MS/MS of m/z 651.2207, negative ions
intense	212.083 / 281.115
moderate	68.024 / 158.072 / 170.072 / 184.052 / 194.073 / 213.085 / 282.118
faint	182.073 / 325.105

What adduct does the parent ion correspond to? [2M-H]-
Chemical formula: C15H14N6O3
Assigned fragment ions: 281.115 C14H13N6O-, 212.083 C12H10N3O-, 184.052 C10H6N3O-, 170.072 C10H8N3-, 68.024 C2H2N3-
Chemical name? 1-{3-[3-(1H-1,2,4-triazol-1-yl)propanamido]phenyl}-1H-pyrazole-3-carboxylic acid
What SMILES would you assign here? O=C(CCn1cncn1)Nc1cccc(-n2ccc(C(=O)O)n2)c1
MS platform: Bruker timsTOF Pro 2
CE: 60 eV
Collision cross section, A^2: 278.3
